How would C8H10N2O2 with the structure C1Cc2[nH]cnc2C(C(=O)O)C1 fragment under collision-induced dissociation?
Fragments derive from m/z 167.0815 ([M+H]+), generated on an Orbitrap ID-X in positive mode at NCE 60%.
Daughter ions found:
53.0384 <3> [C4H5+]
67.0539 <47> [C5H7+]
77.0383 <13>
80.0492 <9> [C5H6N+]
81.0444 <4> [C4H5N2+]
93.0570 <4> [C6H7N+]
94.0648 <88> [C6H8N+]
95.0488 <22>
104.0492 <38> [C7H6N+]
105.0444 <4> [C6H5N2+]
119.0601 <13> [C7H7N2+]
121.0758 <100> [C7H9N2+]
